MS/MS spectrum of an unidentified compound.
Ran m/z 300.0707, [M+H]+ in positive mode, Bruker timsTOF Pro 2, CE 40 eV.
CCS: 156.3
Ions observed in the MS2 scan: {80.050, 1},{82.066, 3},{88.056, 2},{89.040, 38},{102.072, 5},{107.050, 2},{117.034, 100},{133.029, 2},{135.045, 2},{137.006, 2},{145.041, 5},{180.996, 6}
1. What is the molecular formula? C13H14FNO4S
2. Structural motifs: alcohol; sulfonamide; benzene ring; pyrrolidine; furan
3. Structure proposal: O=S(=O)(c1cccc2ccoc12)N1CC(F)CC1CO
